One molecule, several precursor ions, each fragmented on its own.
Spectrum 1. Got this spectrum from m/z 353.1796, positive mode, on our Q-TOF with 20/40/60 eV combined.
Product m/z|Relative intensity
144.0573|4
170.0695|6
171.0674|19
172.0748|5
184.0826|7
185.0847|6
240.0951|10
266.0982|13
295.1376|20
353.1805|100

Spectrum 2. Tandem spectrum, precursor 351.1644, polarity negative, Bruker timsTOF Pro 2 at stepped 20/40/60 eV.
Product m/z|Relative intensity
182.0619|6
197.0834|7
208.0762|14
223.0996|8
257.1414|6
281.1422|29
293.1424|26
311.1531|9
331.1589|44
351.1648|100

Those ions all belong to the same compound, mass 352.1723 from 353.1796 as [M+H]+, 352.1717 from 351.1644 as [M-H]-.
formula	C17H22F2N4O2
fragments	from the [M-H]- precursor, 331.1589 C17H20FN4O2-; 311.1531 C17H19N4O2-; 293.1424 C14H18FN4O2-; 197.0834 C11H9N4-
smiles	CC1CN(c2nc3ccccc3nc2NCC(F)(F)CO)CC(C)O1
